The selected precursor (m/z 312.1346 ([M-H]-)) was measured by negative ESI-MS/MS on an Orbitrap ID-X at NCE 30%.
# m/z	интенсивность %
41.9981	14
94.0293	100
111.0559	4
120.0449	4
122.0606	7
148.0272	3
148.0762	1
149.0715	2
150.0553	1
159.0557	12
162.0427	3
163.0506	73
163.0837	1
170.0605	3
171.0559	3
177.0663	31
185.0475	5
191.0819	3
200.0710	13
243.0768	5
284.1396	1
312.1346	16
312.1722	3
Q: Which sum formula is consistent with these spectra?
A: C17H19N3O3
Q: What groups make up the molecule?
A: amide; methoxy; aniline nitrogen; benzene ring; pyridine; piperazine
Q: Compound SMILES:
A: C(=O)(c1cccc(=O)[nH]1)N1CCN(c2cccc(OC)c2)CC1
Q: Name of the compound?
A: 6-[4-(3-methoxyphenyl)piperazine-1-carbonyl]-1,2-dihydropyridin-2-one
